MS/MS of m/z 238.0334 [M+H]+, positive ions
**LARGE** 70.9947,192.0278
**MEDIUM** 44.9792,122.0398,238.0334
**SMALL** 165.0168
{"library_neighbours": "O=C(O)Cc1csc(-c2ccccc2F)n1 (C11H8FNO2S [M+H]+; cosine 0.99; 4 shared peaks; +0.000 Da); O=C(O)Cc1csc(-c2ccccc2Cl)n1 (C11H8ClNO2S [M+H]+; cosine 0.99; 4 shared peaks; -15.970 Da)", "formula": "C11H8FNO2S", "precursor_ion": "C11H9FNO2S+", "fragments": "192.0278 C10H7FNS+", "rdbe": "8", "smiles": "O=C(O)Cc1csc(-c2ccc(F)cc2)n1", "instrument": "Orbitrap ID-X", "collision_energy": "NCE 20/30/60 merged"}
